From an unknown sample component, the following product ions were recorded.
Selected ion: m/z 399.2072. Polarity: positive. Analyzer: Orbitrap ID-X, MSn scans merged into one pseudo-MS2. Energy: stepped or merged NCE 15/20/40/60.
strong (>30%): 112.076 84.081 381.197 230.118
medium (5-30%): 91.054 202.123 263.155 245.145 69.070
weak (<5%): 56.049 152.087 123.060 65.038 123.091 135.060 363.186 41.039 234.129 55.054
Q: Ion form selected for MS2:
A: [M+H]+
Q: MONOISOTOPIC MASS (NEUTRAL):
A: 398.2006
Q: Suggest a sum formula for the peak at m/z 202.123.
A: C13H16NO+
Q: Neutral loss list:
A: H2O (water) to 381.197
Q: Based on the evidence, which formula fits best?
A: C23H27FN2O3
Q: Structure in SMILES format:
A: CC(O)(CNC(=O)C1CCCN(C(=O)Cc2ccccc2)C1)c1ccc(F)cc1
